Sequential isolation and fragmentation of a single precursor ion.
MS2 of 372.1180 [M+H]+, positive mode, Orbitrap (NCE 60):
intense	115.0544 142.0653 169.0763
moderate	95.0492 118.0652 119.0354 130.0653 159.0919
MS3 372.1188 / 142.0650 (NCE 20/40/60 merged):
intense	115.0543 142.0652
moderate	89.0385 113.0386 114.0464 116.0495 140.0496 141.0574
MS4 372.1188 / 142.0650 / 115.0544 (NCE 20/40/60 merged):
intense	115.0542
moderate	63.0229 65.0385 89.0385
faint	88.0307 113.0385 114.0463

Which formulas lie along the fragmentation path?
C17H13F3N7+, minus C7H5F3N6 gives C10H8N+, minus CHN gives C9H7+
formula: C17H12F3N7
smiles: FC(F)(F)c1nc(N2Cc3cnn(-c4ccccc4)c3C2)c2[nH]cnc2n1
